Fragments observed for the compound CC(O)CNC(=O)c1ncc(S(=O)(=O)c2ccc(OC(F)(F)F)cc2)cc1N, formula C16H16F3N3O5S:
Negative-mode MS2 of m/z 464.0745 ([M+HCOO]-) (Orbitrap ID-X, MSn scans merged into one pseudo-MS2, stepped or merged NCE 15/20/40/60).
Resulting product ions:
high [above 30% of base peak]: 84.9906 [CF3O-], 224.9834 [C7H4F3O3S-], 418.0677 [C16H15F3N3O5S-]
mid [5-30%]: 108.0329, 317.0201, 374.0414
low [below 5%]: 44.9979, 346.0465
